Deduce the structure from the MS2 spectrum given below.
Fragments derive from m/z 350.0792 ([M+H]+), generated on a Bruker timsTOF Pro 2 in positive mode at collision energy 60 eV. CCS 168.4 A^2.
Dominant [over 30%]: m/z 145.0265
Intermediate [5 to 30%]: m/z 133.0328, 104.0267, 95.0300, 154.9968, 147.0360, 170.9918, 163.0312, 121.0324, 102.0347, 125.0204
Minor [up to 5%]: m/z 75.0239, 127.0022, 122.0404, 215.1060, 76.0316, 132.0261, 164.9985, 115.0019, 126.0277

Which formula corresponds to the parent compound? C13H14F3N3O3S. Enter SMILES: O=S(=O)(Nc1noc(C(C)(C)C)n1)c1ccccc1C(F)(F)F.
